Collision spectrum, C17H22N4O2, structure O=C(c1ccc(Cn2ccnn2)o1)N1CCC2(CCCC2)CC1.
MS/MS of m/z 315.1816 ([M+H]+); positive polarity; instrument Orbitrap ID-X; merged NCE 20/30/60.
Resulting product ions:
53.038 / 10
67.054 / 2
81.033 / 92
81.070 / 3
218.154 / 30
246.149 / 100
